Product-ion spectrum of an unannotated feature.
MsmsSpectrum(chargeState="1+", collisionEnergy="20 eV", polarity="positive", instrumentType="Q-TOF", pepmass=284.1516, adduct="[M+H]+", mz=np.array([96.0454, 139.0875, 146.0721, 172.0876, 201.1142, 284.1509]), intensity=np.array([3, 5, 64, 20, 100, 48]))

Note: [M+H]+ assumed; M = 284.1516 - 1.0073 = 283.1443 Da.
10 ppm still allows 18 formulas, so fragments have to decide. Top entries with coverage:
C12H18FN5O2 -0.5 ppm, 100%
C13H22N3O2P -2.3 ppm, 90%
C15H17N5O +3.6 ppm, 100%
C10H23FN3O3P -6.3 ppm, 90%
Tie-break: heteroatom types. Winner C15H17N5O (+3.6 ppm, RDBE 10); runner-up C12H18FN5O2 needs more element kinds.
Explaining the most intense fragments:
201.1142 C11H13N4+, loss of C4H5NO
172.0876 C10H10N3+, loss of C5H8N2O
146.0721 C8H8N3+, loss of C7H10N2O
139.0875 C7H11N2O+, loss of C8H7N3
96.0454 C5H6NO+, loss of C10H12N4
Fragment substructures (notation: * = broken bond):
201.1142 *CN1CCN(c2ccc(C#N)cn2)CC1
172.0876 *CCN(CC*)c1ccc(C#N)cn1
96.0454 *Cc1cc(C)no1
Taken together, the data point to Cc1cc(CN2CCN(c3ccc(C#N)cn3)CC2)on1 (C15H17N5O).
